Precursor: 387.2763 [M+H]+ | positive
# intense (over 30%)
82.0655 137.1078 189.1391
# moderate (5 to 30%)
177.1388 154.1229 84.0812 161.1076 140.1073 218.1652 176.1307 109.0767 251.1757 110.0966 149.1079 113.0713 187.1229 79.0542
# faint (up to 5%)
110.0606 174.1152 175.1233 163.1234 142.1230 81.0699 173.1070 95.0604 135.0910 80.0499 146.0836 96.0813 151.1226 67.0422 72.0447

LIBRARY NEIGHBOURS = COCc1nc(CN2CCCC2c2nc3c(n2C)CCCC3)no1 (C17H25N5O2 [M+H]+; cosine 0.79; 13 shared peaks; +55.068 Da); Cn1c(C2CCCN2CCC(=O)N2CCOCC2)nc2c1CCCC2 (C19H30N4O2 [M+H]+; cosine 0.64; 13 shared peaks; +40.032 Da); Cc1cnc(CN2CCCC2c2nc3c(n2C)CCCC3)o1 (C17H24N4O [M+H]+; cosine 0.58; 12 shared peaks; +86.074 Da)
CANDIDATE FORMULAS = C22H34N4O2 (+2.2 ppm), C11H34N10O5 (-6.1 ppm), C19H38N4O2S (-6.5 ppm), C17H32F2N8 (-7.2 ppm); 26 CHNOPSFCl formulas within 10 ppm
FORMULA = C22H34N4O2
FRAGMENTS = 189.1391 C12H17N2+, 137.1078 C8H13N2+, 82.0655 C5H8N+
GROUPS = amide, tertiary amine, morpholine, pyrrolidine, imidazole
SMILES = Cn1c(C2CCCN2CC(=O)N2CCOC3CCCCC32)nc2c1CCCC2
INSTRUMENT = Bruker timsTOF Pro 2
COLLISION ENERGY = 60 eV
CCS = 199.9
